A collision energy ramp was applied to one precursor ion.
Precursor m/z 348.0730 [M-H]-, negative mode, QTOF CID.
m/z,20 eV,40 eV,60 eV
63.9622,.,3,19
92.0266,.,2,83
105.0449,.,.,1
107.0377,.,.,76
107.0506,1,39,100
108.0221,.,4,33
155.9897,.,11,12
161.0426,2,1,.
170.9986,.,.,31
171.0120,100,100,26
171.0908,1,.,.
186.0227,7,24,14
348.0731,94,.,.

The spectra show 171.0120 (C7H7O3S-) as the strongest signal at low energy, with 107.0506 (C7H7O-) taking its place at high energy.
{"fragments": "186.0227 C7H8NO3S-, 171.0120 C7H7O3S-, 108.0221 C6H4O2-, 107.0506 C7H7O-, 107.0377 C6H5NO-, 92.0266 C6H4O-, 63.9622 O2S-", "formula": "C14H17F2NO5S", "smiles": "COc1ccc(S(=O)(=O)NC2(C(=O)O)CCC(F)(F)CC2)cc1"}
